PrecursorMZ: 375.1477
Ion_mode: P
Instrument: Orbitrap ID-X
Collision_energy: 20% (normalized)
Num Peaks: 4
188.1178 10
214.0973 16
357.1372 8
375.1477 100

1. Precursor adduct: [M+H]+
2. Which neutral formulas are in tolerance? C18H22N4O3S (-2.2 ppm), C19H28Cl2O3 (-3.0 ppm), C18H27FO3S2 (+5.0 ppm); 53 CHNOPSFCl formulas within 5 ppm
3. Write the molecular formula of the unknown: C18H22N4O3S
4. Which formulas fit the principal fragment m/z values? 357.1372 C18H21N4O2S+; 214.0973 C12H12N3O+
5. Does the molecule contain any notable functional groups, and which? amide, sulfonamide, benzene ring, pyrrolidine, pyrazole
6. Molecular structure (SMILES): Cc1c(NC(=O)c2ccc(S(=O)(=O)N3CCCC3)cc2)n[nH]c1C1CC1
